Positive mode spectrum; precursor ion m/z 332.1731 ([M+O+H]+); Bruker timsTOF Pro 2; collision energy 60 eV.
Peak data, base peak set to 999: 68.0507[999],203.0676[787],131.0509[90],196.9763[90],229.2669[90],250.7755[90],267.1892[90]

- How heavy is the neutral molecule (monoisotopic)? 315.1695
- Possible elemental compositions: C15H26ClN3O2 (-1.4 ppm), C8H23ClFN9O (+3.5 ppm), C16H21N5O2 (+4.4 ppm); 23 CHNOPSFCl formulas within 10 ppm
- Formula: C16H21N5O2
- double_bond_equivalents: 9
- Propose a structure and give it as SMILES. COc1cnc(C2CCCN2c2ccnc(C(C)C)n2)[nH]c1=O
- Identified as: 5-methoxy-2-{1-[2-(propan-2-yl)pyrimidin-4-yl]pyrrolidin-2-yl}-3,4-dihydropyrimidin-4-one
